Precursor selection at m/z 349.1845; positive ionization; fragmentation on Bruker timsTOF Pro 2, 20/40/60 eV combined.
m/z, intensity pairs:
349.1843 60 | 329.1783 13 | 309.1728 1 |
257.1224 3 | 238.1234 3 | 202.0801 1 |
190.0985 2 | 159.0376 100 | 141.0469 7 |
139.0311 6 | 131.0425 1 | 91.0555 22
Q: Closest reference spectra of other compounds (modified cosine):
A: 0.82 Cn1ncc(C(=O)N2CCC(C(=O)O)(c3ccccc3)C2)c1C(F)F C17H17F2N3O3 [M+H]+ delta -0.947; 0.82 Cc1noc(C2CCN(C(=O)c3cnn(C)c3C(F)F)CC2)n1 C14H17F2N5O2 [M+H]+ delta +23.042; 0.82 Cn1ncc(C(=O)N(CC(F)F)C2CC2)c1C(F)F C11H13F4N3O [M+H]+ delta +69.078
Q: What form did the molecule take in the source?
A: [M+H]+
Q: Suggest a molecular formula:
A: C18H22F2N4O
Q: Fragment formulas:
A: 329.1783 C18H22FN4O+; 159.0376 C6H5F2N2O+; 141.0469 C6H6FN2O+
Q: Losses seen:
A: FH (hydrogen fluoride) to 329.1783
Q: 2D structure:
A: CC1CN(Cc2ccccc2)CCN1C(=O)c1cnn(C)c1C(F)F
